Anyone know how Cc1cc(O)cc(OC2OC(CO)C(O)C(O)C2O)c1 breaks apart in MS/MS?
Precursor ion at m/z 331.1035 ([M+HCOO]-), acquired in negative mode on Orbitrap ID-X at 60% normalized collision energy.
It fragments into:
41.0030;4 C2HO-, 44.9978;48 CHO2-, 55.0186;2 C3H3O-, 59.0135;2 C2H3O2-, 71.0135;6 C3H3O2-
79.0550;13 C6H7-, 81.0343;8 C5H5O-, 85.0292;4 C4H5O2-, 123.0449;100 C7H7O2-
